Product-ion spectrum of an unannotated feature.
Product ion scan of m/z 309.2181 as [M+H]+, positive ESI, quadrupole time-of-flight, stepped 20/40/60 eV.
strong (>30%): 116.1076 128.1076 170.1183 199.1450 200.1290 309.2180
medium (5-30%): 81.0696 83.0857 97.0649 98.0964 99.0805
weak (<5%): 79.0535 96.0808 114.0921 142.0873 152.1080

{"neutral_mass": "308.2100", "precursor_ion": "C17H29N2O3+", "formula": "C17H28N2O3", "smiles": "O=C(C1CN(C(=O)C2CCCCC2)C1)N1CCC(CCO)C1"}
